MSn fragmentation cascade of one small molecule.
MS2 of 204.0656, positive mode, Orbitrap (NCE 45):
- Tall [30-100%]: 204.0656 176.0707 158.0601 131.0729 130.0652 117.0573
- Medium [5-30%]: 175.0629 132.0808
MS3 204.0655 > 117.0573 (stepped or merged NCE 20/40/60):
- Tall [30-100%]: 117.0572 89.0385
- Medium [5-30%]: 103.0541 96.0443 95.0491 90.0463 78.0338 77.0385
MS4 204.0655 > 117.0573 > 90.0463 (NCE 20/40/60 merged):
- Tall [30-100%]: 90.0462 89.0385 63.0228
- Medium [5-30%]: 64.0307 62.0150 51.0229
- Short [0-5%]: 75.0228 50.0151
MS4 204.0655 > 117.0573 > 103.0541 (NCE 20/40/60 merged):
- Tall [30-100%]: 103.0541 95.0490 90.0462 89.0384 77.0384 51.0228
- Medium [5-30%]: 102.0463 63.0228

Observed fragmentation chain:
C11H10NO3+ -(C3H3O3)-> C8H7N+ -(CHN)-> C7H6+
C11H10NO3+ -(C3H3O3)-> C8H7N+ -(N)-> C8H7+
Adduct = [M+H]+
Formula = C11H9NO3
Smiles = Cc1nc(-c2ccco2)ccc1C(=O)O
